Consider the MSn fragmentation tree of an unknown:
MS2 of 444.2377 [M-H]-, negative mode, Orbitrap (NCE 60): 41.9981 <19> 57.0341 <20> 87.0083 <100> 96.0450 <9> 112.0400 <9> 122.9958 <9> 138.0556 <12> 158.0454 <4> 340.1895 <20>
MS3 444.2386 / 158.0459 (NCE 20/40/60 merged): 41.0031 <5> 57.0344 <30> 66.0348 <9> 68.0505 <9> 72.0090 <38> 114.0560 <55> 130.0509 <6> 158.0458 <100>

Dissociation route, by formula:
C25H34NO6-, minus C19H26O2 gives C6H8NO4-
- Write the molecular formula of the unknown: C25H35NO6
- Is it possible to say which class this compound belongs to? Lipids and lipid-like molecules > Prenol lipids > Sesquiterpenoids
- Compound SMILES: CC=C(C)C1C=CC2CC(C)CC(C)C2C1C(O)=C1C(=O)NC(CC(C)(O)C(=O)O)C1=O
